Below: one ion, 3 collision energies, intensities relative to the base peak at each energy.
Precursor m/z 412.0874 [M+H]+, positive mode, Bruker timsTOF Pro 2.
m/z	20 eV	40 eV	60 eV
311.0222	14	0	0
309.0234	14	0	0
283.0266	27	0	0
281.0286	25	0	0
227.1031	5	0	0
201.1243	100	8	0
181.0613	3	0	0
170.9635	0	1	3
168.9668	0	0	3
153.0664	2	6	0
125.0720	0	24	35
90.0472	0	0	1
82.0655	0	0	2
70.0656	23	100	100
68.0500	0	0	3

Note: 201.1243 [C9H17N2O3+] is the top peak at low CE, replaced by 70.0656 [C4H8N+] once the energy is high.
Question: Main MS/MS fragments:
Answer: 309.0234 C13H14BrN2O2+, 281.0286 C12H14BrN2O+, 201.1243 C9H17N2O3+, 125.0720 C6H9N2O+, 70.0656 C4H8N+
Question: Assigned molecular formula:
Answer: C17H22BrN3O4
Question: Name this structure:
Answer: ethyl 2-{[(2S)-1-{[(3-bromophenyl)methyl]carbamoyl}pyrrolidin-2-yl]formamido}acetate
Question: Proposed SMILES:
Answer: c1c(Br)cccc1CNC(=O)N1CCCC1C(=O)NCC(=O)OCC
